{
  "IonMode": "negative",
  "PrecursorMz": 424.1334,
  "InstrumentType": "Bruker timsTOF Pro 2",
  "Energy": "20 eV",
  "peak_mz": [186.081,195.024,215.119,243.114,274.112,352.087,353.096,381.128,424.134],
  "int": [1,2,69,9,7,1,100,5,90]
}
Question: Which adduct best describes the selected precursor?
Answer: [M-H]-
Question: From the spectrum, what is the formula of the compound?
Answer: C22H23N3O4S
Question: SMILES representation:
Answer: CCN1C(=O)CC(c2nc(-c3ccc(S(C)(=O)=O)cc3)no2)C1c1cccc(C)c1
